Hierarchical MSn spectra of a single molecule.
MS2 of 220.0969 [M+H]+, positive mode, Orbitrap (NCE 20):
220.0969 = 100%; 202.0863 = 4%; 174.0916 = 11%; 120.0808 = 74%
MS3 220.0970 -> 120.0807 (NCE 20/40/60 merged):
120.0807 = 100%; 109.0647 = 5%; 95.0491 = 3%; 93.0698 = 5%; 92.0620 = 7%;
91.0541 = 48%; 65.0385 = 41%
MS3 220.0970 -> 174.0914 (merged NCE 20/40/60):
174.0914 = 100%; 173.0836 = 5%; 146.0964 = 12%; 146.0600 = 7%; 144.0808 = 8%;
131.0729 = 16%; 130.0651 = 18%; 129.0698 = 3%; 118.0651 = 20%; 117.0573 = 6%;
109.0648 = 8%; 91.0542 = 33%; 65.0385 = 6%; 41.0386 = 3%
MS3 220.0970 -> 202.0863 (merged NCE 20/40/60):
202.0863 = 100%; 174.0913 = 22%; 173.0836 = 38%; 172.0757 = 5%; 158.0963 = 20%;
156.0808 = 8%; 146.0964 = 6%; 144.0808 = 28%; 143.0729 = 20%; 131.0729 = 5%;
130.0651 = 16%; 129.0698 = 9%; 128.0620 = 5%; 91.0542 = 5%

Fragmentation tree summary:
C12H14NO3+ -(C4H4O3)-> C8H10N+
C12H14NO3+ -(CH2O2)-> C11H12NO+
C12H14NO3+ -(H2O)-> C12H12NO2+
1. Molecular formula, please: C12H13NO3
2. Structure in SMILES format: Cc1cccc(N2CC(C(=O)O)CC2=O)c1
